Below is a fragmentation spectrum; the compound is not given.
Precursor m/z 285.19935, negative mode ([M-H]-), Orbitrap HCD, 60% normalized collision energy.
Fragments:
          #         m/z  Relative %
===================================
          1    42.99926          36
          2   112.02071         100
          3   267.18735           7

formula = C13H27BN2O4
groups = carboxylic acid; primary amine; tertiary amine; piperidine
smiles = NC(CCCCB(O)O)(CCN1CCCCC1)C(=O)O
name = Arginase inhibitor 1
